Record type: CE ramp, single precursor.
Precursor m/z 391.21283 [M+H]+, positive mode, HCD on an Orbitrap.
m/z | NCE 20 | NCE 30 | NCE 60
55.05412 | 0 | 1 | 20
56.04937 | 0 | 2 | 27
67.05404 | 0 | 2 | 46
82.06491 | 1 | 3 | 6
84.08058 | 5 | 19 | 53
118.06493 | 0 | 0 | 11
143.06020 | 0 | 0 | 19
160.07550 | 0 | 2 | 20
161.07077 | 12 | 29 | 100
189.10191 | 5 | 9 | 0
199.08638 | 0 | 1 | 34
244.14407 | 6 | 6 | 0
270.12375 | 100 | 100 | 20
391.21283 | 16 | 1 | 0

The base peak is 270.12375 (C15H16N3O2+) when the collision energy is low and 161.07077 (C9H9N2O+) when it is high.
Question: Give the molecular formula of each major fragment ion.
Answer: 270.12375 C15H16N3O2+; 199.08638 C12H11N2O+; 161.07077 C9H9N2O+; 160.07550 C10H10NO+; 143.06020 C9H7N2+; 118.06493 C8H8N+; 84.08058 C5H10N+; 67.05404 C5H7+
Question: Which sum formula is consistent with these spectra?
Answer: C23H26N4O2
Question: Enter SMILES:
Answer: Cc1cc(C)cc(NC(=O)N2CCC(n3cnc4ccc(C)cc4c3=O)CC2)c1
Question: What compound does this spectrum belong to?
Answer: N-(3,5-DIMETHYLPHENYL)-4-(6-METHYL-4-OXO-3,4-DIHYDROQUINAZOLIN-3-YL)PIPERIDINE-1-CARBOXAMIDE
